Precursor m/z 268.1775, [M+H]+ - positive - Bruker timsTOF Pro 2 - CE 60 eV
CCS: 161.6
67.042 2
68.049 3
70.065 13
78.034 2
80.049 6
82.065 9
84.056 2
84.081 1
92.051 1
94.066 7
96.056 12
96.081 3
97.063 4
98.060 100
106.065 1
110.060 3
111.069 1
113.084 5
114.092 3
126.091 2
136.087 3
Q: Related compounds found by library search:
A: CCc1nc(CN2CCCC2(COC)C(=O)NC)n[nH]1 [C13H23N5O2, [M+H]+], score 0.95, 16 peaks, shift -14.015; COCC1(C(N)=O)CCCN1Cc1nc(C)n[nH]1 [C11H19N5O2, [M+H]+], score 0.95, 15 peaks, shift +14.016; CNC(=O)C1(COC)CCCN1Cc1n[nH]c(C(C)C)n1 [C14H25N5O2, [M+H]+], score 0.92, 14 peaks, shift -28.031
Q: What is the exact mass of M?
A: 267.1695
Q: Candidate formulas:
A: C12H21N5O2 (+2.6 ppm), C10H26N3O3P (-3.6 ppm), C11H26ClN3O2 (-4.2 ppm); 6 CHNOPSFCl formulas within 10 ppm
Q: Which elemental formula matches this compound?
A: C12H21N5O2
Q: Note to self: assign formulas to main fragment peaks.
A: 98.060 C5H8NO+; 96.056 C4H6N3+; 94.066 C6H8N+; 82.065 C5H8N+; 70.065 C4H8N+
Q: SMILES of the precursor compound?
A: CNC(=O)C1(COC)CCCN1Cc1nc(C)n[nH]1
